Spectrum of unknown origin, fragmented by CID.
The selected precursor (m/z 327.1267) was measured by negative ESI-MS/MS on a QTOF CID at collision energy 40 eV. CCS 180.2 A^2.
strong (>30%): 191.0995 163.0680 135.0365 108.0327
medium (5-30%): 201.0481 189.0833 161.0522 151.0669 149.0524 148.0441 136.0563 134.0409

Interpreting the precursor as [M-H]- gives M = 327.1267 + 1.0073, i.e. 328.1340 Da.
For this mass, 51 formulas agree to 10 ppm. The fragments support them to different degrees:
C17H17FN4O2 +1.3 ppm, 100%
C14H18F2N4O3 -2.2 ppm, 100%
C12H18ClFN8 +3.9 ppm, 100%
C10H14F2N10O +6.0 ppm, 100%
C12H20N6O3S +6.8 ppm, 100%
NOTE: C17H17FN4O2 and C14H18F2N4O3 tie on coverage -> reporting C17H17FN4O2 (+1.3 ppm, RDBE 11)
Interpreting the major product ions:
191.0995 C11H12FN2-, loss of C6H4N2O2
163.0680 C9H8FN2-, loss of C8H8N2O2
161.0522 C9H6FN2-, loss of C8H10N2O2
149.0524 C8H6FN2-, loss of C9H10N2O2
108.0327 C5H4N2O-, loss of C12H12FN2O
Interpreted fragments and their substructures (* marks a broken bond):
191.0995 *N1CCN(C2CC2)c2ccc(F)cc21
149.0524 *N1CCN(*)c2cc(F)ccc21
108.0327 *c1ccc(C(N)=O)[nH]1
The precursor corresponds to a C17H17FN4O2 species with structure NC(=O)c1ccc(C(=O)N2CCN(C3CC3)c3ccc(F)cc32)[nH]1.
